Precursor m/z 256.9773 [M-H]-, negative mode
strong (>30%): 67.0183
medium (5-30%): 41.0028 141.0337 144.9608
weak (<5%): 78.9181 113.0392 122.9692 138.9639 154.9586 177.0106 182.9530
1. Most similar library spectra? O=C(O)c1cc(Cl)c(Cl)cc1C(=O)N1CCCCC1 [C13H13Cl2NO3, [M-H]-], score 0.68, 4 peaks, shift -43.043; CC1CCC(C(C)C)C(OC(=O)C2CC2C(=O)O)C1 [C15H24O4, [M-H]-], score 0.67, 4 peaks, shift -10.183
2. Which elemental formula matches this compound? C11H8Cl2O3
3. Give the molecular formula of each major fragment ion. 177.0106 C10H6ClO-, 144.9608 C6H3Cl2-, 141.0337 C10H5O-, 67.0183 C4H3O-, 41.0028 C2HO-
4. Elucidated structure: O=C(O)C1CC1C(=O)c1ccc(Cl)c(Cl)c1
5. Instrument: Orbitrap ID-X
6. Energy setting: NCE 60
